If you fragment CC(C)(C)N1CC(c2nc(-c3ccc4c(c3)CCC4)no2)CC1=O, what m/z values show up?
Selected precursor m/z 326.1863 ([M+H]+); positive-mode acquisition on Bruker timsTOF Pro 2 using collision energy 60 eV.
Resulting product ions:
84.0447 37 C4H6NO+
91.0549 40 C7H7+
94.0299 4 C5H4NO+
105.0702 4 C8H9+
115.0552 100 C9H7+
117.0708 84 C9H9+
131.0610 9 C8H7N2+
132.0814 13
145.0770 4 C9H9N2+
159.0928 68 C10H11N2+
170.0960 3
171.0928 3 C11H11N2+
197.0723 4 C12H9N2O+
213.1028 3 C13H13N2O+
223.0852 2
225.1031 3 C14H13N2O+
Collision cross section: 188.3
